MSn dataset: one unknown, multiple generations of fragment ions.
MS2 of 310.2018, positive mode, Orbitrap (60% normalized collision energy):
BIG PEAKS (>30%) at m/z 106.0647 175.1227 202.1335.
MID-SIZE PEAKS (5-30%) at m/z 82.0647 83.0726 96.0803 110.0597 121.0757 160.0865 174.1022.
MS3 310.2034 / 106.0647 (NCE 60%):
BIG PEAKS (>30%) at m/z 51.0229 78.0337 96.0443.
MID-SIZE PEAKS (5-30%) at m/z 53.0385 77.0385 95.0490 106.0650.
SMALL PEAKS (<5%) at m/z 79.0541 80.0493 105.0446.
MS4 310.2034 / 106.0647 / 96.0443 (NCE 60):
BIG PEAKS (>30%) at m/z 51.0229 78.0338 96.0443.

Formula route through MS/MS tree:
C18H24N5+, minus C11H16N4 gives C7H8N+
Determine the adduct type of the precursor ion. [M+H]+
Formula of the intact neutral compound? C18H23N5
Compound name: N-{5H,6H,7H-CYCLOPENTA[D]PYRIMIDIN-4-YL}-1-[(PYRIDIN-2-YL)METHYL]PIPERIDIN-3-AMINE
In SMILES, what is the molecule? c1ccc(CN2CCCC(Nc3ncnc4c3CCC4)C2)nc1
